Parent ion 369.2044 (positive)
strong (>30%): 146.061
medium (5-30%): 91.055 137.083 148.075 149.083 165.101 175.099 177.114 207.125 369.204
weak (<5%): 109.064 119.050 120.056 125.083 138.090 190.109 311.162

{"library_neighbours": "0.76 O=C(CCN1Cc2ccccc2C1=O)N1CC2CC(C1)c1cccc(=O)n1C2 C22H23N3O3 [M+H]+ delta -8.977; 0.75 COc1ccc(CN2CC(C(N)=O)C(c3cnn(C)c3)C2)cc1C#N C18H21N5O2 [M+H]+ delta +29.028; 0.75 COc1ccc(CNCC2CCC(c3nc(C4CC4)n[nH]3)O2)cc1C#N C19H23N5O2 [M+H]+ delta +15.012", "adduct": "[M+H]+", "formula": "C19H24N6O2", "fragments": "148.075 C9H10NO+, 146.061 C9H8NO+, 137.083 C6H9N4+", "rdbe": "11", "groups": "methoxy, secondary amine, nitrile, benzene ring, pyrrolidine, pyrimidine", "smiles": "CNc1nccc(N2CC(NCc3ccc(OC)c(C#N)c3)C(OC)C2)n1", "instrument": "Bruker timsTOF Pro 2", "collision_energy": "40 eV", "ccs": "182.6"}
